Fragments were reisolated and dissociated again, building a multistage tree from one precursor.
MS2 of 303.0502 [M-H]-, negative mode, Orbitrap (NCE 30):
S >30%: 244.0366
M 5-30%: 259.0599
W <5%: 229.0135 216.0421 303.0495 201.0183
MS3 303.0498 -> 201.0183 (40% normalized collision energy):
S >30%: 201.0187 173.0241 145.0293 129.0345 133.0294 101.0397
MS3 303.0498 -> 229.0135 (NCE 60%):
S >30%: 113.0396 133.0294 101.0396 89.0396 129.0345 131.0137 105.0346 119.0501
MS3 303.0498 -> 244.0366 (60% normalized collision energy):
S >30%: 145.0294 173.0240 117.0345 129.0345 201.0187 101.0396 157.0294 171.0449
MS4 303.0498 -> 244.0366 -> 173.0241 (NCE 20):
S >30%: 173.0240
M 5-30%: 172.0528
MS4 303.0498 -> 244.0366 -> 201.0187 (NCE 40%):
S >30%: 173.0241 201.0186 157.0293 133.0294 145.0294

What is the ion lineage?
C15H11O7- -(C4H6O3)-> C11H5O4-
C15H11O7- -(C3H6O2)-> C12H5O5-
C15H11O7- -(C2H3O2)-> C13H8O5- -(C3H3O2)-> C10H5O3-
C15H11O7- -(C2H3O2)-> C13H8O5- -(C2H3O)-> C11H5O4-
FORMULA: C15H12O7
CLASS: 1-benzopyrans
SMILES: COc1cc2oc3c(c(=O)c2c(C(=O)O)c1O)COC(C)=C3
